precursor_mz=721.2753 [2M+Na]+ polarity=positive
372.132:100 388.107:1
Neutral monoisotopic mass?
349.1426
Elemental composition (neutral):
C20H19N3O3
Which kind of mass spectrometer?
Bruker timsTOF Pro 2
Which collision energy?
20/40/60 eV combined
CCS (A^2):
258.2
